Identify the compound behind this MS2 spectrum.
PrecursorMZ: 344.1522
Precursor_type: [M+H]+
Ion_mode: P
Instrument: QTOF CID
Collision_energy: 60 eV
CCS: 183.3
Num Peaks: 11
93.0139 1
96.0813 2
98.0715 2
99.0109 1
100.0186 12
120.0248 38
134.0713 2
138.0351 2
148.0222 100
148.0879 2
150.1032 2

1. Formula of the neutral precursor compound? C17H18FN5O2
2. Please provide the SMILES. Cn1cnnc1CC1(O)CCCN(C(=O)c2ccc(F)c(C#N)c2)C1
